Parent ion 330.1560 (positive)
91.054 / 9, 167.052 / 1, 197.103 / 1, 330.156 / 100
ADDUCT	[M+H]+
FORMULA	C16H19N5O3
FRAGMENTS	91.054 C7H7+
GROUPS	lactam; methoxy; benzene ring; piperazine
SMILES	O=C1CN(c2nc(OC)nc(OC)n2)CCN1Cc1ccccc1
INSTRUMENT	Orbitrap ID-X
COLLISION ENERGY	20% (normalized)
